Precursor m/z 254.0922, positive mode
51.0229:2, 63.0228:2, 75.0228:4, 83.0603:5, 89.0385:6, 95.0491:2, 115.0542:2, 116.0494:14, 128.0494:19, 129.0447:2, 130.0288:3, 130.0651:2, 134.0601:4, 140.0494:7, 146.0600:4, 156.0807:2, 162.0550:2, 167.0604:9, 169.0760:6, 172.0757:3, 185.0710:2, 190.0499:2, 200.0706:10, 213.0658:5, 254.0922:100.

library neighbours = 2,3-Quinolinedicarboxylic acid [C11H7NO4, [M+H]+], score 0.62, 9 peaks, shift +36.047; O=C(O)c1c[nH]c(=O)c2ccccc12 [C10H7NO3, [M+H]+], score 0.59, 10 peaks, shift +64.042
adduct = [M+H]+
candidate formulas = C14H11N3O2 (-0.8 ppm), C7H11N9S (-3.5 ppm), C9H11F4N3O (+4.3 ppm), C8H17Cl2N5 (-4.7 ppm); 8 CHNOPSFCl formulas within 5 ppm
formula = C14H11N3O2
groups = carboxylic acid, benzene ring, pyridine, imidazole
smiles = Cc1nccn1-c1cc(C(=O)O)c2ccccc2n1
name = 2-(2-methyl-1H-imidazol-1-yl)quinoline-4-carboxylic acid
instrument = Orbitrap ID-X, MSn scans merged into one pseudo-MS2
collision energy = stepped or merged NCE 20/40/45/60
